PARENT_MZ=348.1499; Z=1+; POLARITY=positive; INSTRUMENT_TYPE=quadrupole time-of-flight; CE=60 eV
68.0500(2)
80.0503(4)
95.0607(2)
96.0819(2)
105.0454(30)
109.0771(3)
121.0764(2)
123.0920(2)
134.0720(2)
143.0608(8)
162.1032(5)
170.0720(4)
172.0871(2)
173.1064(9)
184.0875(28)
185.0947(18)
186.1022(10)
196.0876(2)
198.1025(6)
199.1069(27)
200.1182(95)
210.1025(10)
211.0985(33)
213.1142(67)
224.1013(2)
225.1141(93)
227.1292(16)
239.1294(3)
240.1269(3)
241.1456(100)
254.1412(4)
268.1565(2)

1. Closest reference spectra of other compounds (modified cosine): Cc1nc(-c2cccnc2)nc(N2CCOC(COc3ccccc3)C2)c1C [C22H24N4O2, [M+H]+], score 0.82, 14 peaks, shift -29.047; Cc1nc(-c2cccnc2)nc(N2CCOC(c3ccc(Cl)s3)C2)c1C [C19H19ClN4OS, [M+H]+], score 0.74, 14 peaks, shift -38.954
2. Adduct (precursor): [M+H]+
3. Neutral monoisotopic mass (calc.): 347.1416
4. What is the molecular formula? C16H21N5O2S
5. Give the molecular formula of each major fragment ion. 241.1456 C14H17N4+, 225.1141 C13H13N4+, 213.1142 C12H13N4+
6. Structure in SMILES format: Cc1nc(-c2cccnc2)nc(N2CCN(S(C)(=O)=O)CC2)c1C
